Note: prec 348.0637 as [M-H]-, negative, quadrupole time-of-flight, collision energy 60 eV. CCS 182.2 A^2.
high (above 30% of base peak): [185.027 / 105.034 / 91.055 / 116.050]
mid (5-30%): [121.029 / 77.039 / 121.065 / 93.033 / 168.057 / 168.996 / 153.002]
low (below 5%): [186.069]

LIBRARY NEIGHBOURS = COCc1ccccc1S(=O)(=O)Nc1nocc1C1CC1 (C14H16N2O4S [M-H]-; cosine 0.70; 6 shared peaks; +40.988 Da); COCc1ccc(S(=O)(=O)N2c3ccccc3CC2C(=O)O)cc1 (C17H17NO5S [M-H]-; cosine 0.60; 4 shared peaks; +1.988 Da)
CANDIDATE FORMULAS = C13H14F3N3O3S (+0.5 ppm), C21H10F3NO (-1.4 ppm), C10H13ClFN7O4 (+2.3 ppm), C9H18Cl2FN5O4 (-2.9 ppm), C11H22ClFNO4PS (+8.6 ppm); 103 CHNOPSFCl formulas within 10 ppm
FORMULA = C13H14F3N3O3S
FRAGMENTS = 185.027 C8H9O3S-; 168.996 C7H5O3S-; 153.002 C7H5O2S-; 121.065 C8H9O-; 105.034 C7H5O-; 91.055 C7H7-; 77.039 C6H5-
RDBE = 7
SMILES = COCc1ccccc1S(=O)(=O)Nc1cnn(CC(F)(F)F)c1
